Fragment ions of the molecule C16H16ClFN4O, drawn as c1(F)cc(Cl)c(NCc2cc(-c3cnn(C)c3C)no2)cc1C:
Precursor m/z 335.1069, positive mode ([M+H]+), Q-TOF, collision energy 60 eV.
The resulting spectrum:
dominant (over 30%)	96.0690, 122.0723, 148.0878
intermediate (5 to 30%)	80.0503, 81.0455, 94.0659, 95.0620, 107.0612, 109.0453, 119.0612, 121.0763, 124.0569, 133.0663, 134.0719, 159.0253, 172.0336, 177.0902
minor (up to 5%)	105.0453, 120.0586, 131.0614
